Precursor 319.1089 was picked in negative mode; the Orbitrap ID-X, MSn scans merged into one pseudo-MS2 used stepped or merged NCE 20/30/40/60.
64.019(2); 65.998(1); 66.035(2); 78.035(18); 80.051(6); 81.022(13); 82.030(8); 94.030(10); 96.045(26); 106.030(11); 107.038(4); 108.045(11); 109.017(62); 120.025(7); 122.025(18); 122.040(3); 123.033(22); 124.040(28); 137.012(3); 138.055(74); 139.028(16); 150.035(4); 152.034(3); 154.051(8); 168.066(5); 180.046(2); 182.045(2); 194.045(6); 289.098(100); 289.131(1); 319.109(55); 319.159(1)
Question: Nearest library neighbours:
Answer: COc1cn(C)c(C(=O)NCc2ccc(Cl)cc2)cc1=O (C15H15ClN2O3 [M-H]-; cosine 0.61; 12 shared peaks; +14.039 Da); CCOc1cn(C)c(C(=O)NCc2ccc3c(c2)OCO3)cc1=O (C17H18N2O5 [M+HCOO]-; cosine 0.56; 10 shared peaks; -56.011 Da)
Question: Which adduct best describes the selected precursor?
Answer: [M-H]-
Question: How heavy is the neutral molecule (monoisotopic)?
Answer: 320.1172
Question: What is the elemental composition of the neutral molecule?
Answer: C16H17FN2O4
Question: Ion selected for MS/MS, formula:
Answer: C16H16FN2O4-
Question: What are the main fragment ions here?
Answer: 289.098 C15H14FN2O3-; 138.055 C7H8NO2-; 124.040 C6H6NO2-; 109.017 C5H3NO2-; 96.045 C5H6NO-
Question: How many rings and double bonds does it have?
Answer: 9
Question: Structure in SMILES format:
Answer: COc1cn(CC(=O)NCc2ccc(F)cc2)c(CO)cc1=O
